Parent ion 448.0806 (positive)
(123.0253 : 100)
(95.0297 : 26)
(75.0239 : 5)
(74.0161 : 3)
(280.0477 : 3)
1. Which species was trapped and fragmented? [M+H]+
2. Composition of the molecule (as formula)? C20H18FN3O4S2
3. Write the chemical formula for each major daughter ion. 95.0297 C6H4F+
4. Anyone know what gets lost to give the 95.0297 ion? C14H15N3O4S2
5. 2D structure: O=C(Nc1nc(-c2ccc(S(=O)(=O)N3CCOCC3)cc2)cs1)c1ccccc1F
6. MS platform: Bruker timsTOF Pro 2
7. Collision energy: 60 eV
8. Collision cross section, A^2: 210.1
